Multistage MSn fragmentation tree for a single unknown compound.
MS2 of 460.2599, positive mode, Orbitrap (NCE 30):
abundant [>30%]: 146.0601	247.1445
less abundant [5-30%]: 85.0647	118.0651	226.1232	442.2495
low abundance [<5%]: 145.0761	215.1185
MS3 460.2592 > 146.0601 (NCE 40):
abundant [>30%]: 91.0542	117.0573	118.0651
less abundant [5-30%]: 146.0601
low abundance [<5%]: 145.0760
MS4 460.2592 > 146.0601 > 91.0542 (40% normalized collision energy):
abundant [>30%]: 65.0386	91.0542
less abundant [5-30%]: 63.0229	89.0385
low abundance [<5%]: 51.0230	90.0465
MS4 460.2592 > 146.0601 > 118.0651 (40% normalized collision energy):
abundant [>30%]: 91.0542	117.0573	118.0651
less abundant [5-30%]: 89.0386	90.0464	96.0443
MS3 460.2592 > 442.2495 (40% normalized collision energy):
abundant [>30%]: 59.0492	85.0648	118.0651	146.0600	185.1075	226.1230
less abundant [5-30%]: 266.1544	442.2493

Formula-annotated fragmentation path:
C28H34N3O3+ -(C19H26N2O2)-> C9H8NO+ -(C2HNO)-> C7H7+
C28H34N3O3+ -(C19H26N2O2)-> C9H8NO+ -(CO)-> C8H8N+
C28H34N3O3+ -(H2O)-> C28H32N3O2+
adduct	[M+H]+
formula	C28H33N3O3
smiles	COCc1ccc(-c2ccc(N(CC(N)C(C)OC)C(=O)C3CC3c3ccccn3)cc2)cc1
